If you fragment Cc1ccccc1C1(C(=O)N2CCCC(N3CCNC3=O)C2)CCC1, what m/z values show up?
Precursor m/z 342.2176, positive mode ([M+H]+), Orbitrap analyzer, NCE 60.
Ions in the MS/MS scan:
56.049|2 C3H6N+
84.081|24 C5H10N+
91.054|7 C7H7+
105.070|14 C8H9+
115.054|13 C9H7+
117.070|100 C9H9+
130.078|9 C10H10+
143.086|5 C11H11+
145.101|35 C11H13+
170.129|6 C8H16N3O+
